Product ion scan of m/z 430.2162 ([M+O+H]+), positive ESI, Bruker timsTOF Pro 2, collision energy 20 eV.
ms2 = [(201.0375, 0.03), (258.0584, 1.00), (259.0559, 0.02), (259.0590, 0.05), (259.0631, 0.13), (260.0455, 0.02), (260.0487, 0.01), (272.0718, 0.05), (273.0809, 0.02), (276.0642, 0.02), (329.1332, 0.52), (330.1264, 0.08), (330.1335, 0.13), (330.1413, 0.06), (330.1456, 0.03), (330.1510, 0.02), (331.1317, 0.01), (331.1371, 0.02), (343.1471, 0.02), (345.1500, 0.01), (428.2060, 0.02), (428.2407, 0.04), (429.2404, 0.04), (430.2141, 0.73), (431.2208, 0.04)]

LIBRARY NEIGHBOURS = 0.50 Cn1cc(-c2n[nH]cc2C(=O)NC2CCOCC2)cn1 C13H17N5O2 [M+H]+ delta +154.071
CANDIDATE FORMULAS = C21H25F2N7 (+0.1 ppm), C23H31N3O2S (+0.8 ppm), C13H29F2N9O2S (+1.7 ppm), C20H29F6NO (-3.2 ppm), C17H31ClF3N5O (-7.1 ppm); 81 CHNOPSFCl formulas within 10 ppm
FORMULA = C23H31N3O2S
FRAGMENTS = 330.1413 C18H22N2O2S+, 330.1264 C17H20N3O2S+, 329.1332 C18H21N2O2S+, 258.0584 C14H12NO2S+, 201.0375 C12H9OS+
SMILES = c1ccc(CNC(=O)c2ccc(CN3CCCCC3)s2)cc1C(=O)NC(C)CC
